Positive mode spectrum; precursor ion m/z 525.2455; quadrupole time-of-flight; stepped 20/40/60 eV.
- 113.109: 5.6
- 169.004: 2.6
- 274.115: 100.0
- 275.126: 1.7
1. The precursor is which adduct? [2M+Na]+
2. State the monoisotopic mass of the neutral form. 251.1270
3. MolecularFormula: C12H17N3O3
4. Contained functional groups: amide, methoxy, pyridine
5. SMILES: C1(C)(CNc2cnc(OC)c(C(N)=O)c2)COC1
